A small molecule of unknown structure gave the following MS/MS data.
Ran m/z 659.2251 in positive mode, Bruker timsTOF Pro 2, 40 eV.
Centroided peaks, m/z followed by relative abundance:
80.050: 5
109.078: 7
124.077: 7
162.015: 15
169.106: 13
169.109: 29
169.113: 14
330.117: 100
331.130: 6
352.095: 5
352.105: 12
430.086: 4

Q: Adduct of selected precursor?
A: [2M+H]+
Q: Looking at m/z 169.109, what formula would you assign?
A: C7H13N4O+
Q: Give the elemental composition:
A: C13H14F3N5O2
Q: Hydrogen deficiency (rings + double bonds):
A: 8
Q: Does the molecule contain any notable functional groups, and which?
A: amide, methoxy, pyrrolidine, trifluoromethyl
Q: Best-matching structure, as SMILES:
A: c1[nH]c(C(F)(F)F)cc1C(=O)N1CC(OC)C(c2c[nH]nn2)C1
